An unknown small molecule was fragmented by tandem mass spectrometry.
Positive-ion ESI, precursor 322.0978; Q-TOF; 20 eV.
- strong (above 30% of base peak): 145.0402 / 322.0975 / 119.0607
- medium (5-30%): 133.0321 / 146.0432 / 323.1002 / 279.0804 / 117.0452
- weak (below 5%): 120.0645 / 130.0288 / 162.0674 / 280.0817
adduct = [M+H]+
precursor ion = C13H16N5O3S+
formula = C13H15N5O3S
rdbe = 9
smiles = CC1(NC(=O)c2cccc(-n3cnnn3)c2)CCS(=O)(=O)C1
